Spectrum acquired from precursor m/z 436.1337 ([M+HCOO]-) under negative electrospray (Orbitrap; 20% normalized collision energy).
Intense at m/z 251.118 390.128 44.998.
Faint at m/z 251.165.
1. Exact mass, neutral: 391.1354
2. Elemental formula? C22H21N3O2S
3. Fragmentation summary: 390.128 C22H20N3O2S-; 251.118 C16H15N2O-
4. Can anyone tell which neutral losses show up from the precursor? CH2O2 (formic acid from the adduct) to 390.128
5. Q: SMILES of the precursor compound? O=C(NCc1cccs1)Nc1ccc2c(c1)N(C(=O)c1ccccc1)CCC2
